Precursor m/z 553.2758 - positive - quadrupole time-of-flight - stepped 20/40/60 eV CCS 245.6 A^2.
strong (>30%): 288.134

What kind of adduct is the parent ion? [2M+Na]+. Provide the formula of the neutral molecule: C13H19N3O3.
